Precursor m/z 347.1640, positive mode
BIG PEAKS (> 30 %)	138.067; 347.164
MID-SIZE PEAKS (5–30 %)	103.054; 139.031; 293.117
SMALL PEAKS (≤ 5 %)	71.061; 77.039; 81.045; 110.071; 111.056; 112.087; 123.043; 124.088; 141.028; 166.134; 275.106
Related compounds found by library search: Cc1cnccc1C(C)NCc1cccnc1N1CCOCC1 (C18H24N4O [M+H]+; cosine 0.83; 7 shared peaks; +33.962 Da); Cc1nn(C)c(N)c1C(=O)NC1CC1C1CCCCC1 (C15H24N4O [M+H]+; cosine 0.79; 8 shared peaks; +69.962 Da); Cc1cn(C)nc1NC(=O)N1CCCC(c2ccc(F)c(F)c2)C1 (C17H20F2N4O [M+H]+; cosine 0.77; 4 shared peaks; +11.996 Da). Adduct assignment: [M+H]+. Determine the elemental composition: C18H23ClN4O. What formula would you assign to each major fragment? 293.117 C14H18ClN4O+, 275.106 C14H16ClN4+, 139.031 C8H8Cl+, 138.067 C6H8N3O+, 112.087 C5H10N3+, 103.054 C8H7+. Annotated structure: Cc1nn(C)c(N)c1C(=O)N(CCc1ccc(Cl)cc1)CC1CC1. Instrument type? Bruker timsTOF Pro 2. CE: 20/40/60 eV combined. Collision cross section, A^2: 177.4.
